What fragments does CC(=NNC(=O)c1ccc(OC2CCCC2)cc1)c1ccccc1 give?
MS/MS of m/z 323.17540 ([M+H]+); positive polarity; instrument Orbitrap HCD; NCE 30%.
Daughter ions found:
95.04918:38[C6H7O+] 118.06514:999[C8H8N+] 121.02843:168[C7H5O2+] 135.09177:35[C8H11N2+] 161.07099:89[C9H9N2O+] 189.09114:40[C12H13O2+] 255.11310:428[C15H15N2O2+] 323.17575:310[C20H23N2O2+]
